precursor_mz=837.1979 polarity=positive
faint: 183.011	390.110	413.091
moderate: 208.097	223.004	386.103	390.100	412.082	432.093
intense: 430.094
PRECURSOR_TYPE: [2M+Na]+. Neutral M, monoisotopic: 407.1039. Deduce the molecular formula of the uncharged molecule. C19H21NO7S. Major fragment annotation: 430.094 C19H21NNaO7S+, 390.100 C19H20NO6S+, 208.097 C11H14NO3+. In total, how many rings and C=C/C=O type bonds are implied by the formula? 10. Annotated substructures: carboxylic acid; amide; sulfone; benzene ring. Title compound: 4,5-diethoxy-2-(2-methanesulfonylbenzamido)benzoic acid. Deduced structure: CCOc1cc(NC(=O)c2ccccc2S(C)(=O)=O)c(C(=O)O)cc1OCC. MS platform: Bruker timsTOF Pro 2. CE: 60 eV. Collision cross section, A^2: 275.7.
